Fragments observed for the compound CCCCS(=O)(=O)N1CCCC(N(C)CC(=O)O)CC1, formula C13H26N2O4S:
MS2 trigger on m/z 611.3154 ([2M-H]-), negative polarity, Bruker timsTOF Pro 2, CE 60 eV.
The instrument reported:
{261.1645, 100} C12H25N2O2S- / {205.1018, 42} C8H17N2O2S- / {185.1296, 24} C9H17N2O2- / {218.1226, 11} C10H20NO2S- / {136.0438, 8} C4H10NO2S- / {121.0339, 4} C4H9O2S- / {162.0601, 3} C6H12NO2S- / {187.0920, 2} C8H15N2OS-
CCS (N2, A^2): 238.1
